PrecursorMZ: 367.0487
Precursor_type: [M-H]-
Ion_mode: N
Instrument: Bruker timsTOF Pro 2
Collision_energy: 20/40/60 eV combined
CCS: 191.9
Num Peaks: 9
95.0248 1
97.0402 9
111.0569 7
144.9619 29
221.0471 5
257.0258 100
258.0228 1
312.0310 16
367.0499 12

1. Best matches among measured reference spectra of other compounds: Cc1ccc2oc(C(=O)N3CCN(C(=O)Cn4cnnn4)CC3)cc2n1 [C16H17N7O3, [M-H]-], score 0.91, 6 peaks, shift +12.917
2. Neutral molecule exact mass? 368.0555
3. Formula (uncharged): C14H14Cl2N6O2
4. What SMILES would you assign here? O=C(Cn1cnnn1)N1CCN(C(=O)c2ccc(Cl)cc2Cl)CC1
